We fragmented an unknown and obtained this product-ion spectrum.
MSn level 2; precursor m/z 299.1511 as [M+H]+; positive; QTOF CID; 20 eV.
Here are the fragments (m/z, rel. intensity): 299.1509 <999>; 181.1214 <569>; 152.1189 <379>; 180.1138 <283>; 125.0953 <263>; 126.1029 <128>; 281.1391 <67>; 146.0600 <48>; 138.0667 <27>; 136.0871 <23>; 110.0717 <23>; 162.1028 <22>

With [M+H]+ as the ion type, we get M = 299.1511 - 1.0073 = 298.1438.
Exam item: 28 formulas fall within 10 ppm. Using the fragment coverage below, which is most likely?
C13H19FN4O3 -1.0 ppm, 100%
C14H23N2O3P -2.7 ppm, 100%
C16H18N4O2 +2.8 ppm, 100%
C15H22O6 +7.3 ppm, 97%
C9H15FN10O +8.0 ppm, 100%
Fragment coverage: C16H18N4O2 equals C13H19FN4O3. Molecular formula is C16H18N4O2 (+2.8 ppm, RDBE 10).
Explaining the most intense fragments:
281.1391 C16H17N4O+, loss of water (H2O)
180.1138 C9H14N3O+, loss of C7H5NO
152.1189 C8H14N3+, loss of C8H5NO2
146.0600 C9H8NO+, loss of C7H11N3O
126.1029 C6H12N3+, loss of C10H7NO2
Here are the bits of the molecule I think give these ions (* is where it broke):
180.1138 *C(C)C(=O)Nc1cc(C(C)C)n[nH]1
146.0600 *C(C)Oc1ccc(C#N)cc1
126.1029 *Nc1cc(C(C)C)n[nH]1
Everything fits CC(Oc1ccc(C#N)cc1)C(=O)Nc1cc(C(C)C)n[nH]1, a C16H18N4O2 molecule.
